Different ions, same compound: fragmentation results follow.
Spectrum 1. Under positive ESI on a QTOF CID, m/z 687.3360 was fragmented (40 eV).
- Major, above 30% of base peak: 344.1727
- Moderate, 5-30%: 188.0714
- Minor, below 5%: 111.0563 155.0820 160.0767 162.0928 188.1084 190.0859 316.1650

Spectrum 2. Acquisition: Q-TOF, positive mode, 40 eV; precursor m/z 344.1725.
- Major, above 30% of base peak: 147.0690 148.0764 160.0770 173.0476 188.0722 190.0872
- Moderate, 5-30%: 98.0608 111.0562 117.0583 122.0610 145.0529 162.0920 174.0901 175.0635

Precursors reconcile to 343.1644 from 687.3360 as [2M+H]+; 343.1652 from 344.1725 as [M+H]+.
{"formula": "C17H21N5O3", "fragments": "from the [M+H]+ precursor, 175.0635 C8H7N4O+; 173.0476 C8H5N4O+; 147.0690 C7H7N4+; 145.0529 C7H5N4+; 122.0610 C7H8NO+", "smiles": "COc1ccc(-n2nnc(C(=O)N3CCOC4CNCC43)c2C)cc1"}
